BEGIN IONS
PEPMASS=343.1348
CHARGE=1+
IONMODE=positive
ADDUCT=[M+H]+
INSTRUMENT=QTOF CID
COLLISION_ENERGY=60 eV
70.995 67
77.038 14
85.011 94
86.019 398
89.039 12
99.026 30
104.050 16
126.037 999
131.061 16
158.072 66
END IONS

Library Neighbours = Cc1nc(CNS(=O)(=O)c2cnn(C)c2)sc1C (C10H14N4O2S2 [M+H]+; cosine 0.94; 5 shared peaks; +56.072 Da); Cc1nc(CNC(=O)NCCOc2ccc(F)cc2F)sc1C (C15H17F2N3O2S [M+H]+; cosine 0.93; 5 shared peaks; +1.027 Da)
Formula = C16H18N6OS
Fragments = 158.072 C9H8N3+; 126.037 C6H8NS+
Smiles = C(NC(=O)NCc1nc(C)c(C)s1)c1cccc(-n2cncn2)c1
